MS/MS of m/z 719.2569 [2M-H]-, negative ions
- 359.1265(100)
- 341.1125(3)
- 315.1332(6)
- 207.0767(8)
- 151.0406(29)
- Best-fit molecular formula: C18H20N2O6
- Assign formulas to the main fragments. 359.1265 C18H19N2O6-; 341.1125 C18H17N2O5-; 315.1332 C17H19N2O4-; 207.0767 C10H11N2O3-; 151.0406 C8H7O3-
- Annotation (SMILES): COc1cc(NC(=O)C2CC=CCC2C(=O)O)ccc1N1CCOC1=O
- Name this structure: 6-{[3-methoxy-4-(2-oxo-1,3-oxazolidin-3-yl)phenyl]carbamoyl}cyclohex-3-ene-1-carboxylic acid
- Which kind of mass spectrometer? Bruker timsTOF Pro 2
- CE: 40 eV
- Collision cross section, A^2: 257.7
